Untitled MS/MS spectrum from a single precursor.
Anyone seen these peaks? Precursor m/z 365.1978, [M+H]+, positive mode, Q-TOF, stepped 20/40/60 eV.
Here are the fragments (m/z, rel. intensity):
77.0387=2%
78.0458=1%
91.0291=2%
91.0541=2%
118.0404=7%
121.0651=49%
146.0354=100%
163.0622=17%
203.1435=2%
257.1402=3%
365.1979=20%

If [M+H]+ is correct, the neutral compound is 365.1978 - 1.0073 = 364.1905 Da.
50 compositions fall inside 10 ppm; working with C21H24N4O2 (+1.6 ppm; RDBE 12).
Here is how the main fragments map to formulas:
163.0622 C7H7N4O+, loss of C14H18O
146.0354 C7H4N3O+, loss of C14H21NO
121.0651 C8H9O+, loss of C13H16N4O
118.0404 C6H4N3+, loss of C15H21NO2
Cleaved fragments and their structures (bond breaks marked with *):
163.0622 *NC(=O)c1cnn2cccnc12
146.0354 *C(=O)c1cnn2cccnc12
118.0404 *c1cnn2cccnc12
The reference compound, COc1ccc(C2(CNC(=O)c3cnn4cccnc34)CCCCC2)cc1, has the formula C21H24N4O2.
